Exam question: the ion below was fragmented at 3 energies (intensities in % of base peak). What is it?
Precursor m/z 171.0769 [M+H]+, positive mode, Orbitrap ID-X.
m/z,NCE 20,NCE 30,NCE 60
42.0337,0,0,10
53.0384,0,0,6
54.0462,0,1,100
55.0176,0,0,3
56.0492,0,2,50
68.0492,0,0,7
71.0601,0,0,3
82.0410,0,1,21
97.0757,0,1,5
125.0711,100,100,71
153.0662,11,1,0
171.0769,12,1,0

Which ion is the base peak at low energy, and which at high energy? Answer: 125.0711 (C6H9N2O+) and 54.0462 (C4H6+), respectively.
{"fragments": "153.0662 C7H9N2O2+; 125.0711 C6H9N2O+; 82.0410 C5H6O+; 56.0492 C3H6N+; 54.0462 C4H6+", "formula": "C7H10N2O3", "smiles": "CC1=NN(C)C(=O)C1CC(=O)O"}
